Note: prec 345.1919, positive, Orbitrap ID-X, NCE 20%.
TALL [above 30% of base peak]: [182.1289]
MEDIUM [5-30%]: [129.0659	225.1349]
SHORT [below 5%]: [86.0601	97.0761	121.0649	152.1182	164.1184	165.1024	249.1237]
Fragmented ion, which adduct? [M+H]+. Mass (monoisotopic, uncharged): 344.1848. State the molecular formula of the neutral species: C18H24N4O3. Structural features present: phenol, urea, benzene ring, pyrazole. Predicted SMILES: Cc1c(C2OCCC2NC(=O)NC(C)c2cccc(O)c2)cnn1C.
